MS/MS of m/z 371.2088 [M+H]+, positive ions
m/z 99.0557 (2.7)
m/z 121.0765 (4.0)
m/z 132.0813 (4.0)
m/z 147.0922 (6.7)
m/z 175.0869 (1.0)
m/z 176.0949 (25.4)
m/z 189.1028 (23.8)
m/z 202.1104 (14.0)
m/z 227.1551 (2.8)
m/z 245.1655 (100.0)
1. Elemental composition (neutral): C20H26N4O3
2. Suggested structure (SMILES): CCCCC(Nc1ccc2c(c1)CCCC(=O)N2)C(=O)Nc1cc(C)on1
3. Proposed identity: N-(5-methyl-1,2-oxazol-3-yl)-2-[(2-oxo-2,3,4,5-tetrahydro-1H-1-benzazepin-7-yl)amino]hexanamide
4. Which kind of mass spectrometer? Bruker timsTOF Pro 2
5. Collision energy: 40 eV
6. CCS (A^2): 198.6
